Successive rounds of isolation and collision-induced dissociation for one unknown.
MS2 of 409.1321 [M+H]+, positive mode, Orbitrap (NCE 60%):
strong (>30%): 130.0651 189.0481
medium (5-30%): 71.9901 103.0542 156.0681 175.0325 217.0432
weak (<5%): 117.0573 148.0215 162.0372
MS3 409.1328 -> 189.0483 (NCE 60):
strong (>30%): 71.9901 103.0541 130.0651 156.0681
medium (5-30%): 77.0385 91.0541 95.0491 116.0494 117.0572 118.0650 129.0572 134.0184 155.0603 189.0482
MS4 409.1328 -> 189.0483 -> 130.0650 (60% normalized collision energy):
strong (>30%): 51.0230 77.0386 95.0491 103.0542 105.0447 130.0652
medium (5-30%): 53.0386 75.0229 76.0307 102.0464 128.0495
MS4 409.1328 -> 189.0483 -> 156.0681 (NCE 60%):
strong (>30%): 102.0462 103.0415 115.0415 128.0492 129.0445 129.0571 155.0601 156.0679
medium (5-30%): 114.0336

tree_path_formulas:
C21H21N4O3S+ -(C11H12N2O3)-> C10H9N2S+ -(CHNS)-> C9H8N+
C21H21N4O3S+ -(C11H12N2O3)-> C10H9N2S+ -(HS)-> C10H8N2+
FORMULA: C21H20N4O3S
SMILES: CCOc1ccc(-c2noc(CSc3nccn3-c3ccccc3)n2)cc1OC
